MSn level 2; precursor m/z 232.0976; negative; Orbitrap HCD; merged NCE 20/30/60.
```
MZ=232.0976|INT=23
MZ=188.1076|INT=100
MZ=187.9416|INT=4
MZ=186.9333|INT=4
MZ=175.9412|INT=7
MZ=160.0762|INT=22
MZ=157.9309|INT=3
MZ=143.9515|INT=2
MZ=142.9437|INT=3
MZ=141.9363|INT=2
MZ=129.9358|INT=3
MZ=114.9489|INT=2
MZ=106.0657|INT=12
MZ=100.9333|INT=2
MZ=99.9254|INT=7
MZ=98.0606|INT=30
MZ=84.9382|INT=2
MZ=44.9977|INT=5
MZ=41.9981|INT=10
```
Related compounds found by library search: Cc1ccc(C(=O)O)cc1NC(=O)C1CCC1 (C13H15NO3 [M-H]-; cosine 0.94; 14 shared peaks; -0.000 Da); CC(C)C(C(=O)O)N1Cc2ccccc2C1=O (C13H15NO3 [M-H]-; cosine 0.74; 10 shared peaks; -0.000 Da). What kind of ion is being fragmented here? [M-H]-. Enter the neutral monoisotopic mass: 233.1052. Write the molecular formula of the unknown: C13H15NO3. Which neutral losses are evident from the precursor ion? CO2 (carbon dioxide) to 188.1076. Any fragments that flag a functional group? 41.9981 = cyanate. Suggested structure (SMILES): C(=O)(Nc1ccc(C)c(C(=O)O)c1)C1CCC1.
